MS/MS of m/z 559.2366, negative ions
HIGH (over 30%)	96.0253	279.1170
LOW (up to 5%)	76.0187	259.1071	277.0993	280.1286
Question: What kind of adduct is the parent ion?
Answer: [2M-H]-
Question: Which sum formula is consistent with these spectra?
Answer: C14H17FN2O3
Question: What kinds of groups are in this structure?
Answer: carboxylic acid, amide, pyridine, aryl fluoride
Question: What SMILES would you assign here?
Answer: O=C(O)CC1CCCN(C(=O)c2ccncc2F)CC1
Question: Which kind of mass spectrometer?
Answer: Bruker timsTOF Pro 2
Question: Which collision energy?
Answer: 40 eV
Question: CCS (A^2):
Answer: 226.6
